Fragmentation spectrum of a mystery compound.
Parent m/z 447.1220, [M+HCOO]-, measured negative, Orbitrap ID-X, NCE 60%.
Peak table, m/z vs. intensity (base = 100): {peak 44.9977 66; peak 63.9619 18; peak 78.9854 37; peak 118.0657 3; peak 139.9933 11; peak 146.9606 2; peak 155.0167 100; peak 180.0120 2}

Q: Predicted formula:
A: C20H22N2O5S
Q: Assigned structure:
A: COc1ccc(S(C)(=O)=O)cc1C(=O)NC1CCN(Cc2ccccc2)C1=O
